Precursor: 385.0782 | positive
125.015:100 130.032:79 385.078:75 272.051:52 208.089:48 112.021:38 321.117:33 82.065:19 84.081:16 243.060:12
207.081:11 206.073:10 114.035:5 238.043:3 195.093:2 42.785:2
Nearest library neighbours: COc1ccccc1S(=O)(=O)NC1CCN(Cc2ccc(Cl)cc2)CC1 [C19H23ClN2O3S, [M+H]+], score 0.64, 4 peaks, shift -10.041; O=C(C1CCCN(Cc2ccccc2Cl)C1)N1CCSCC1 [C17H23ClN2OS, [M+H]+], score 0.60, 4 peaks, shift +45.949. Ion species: [M+H]+. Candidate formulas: C17H18ClFN2O3S (-0.4 ppm), C14H22Cl2F4OS (+1.2 ppm), C18H13FN4O3S (+4.4 ppm); 99 CHNOPSFCl formulas within 5 ppm. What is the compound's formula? C17H18ClFN2O3S. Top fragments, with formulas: 272.051 C12H15ClNO2S+; 130.032 C5H8NOS+; 125.015 C7H6Cl+. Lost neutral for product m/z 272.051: C5H4FNO. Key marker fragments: 125.015 = chlorobenzyl. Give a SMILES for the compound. O=S(=O)(Cc1cccc(Cl)c1)N1CCC(COc2ccc(F)cn2)C1. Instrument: Orbitrap ID-X. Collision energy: 20% (normalized).
